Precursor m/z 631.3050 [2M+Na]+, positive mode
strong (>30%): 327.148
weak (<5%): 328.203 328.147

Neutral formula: C20H20N2O
How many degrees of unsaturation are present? 12
Instrument: Bruker timsTOF Pro 2
Collision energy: 20 eV
Collision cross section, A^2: 246.3
